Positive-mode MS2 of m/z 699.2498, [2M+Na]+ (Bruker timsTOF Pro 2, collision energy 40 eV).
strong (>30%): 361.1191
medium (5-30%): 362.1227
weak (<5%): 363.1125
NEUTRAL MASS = 338.1300
FORMULA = C16H22N2O4S
FRAGMENTS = 361.1191 C16H22N2NaO4S+
RDBE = 7
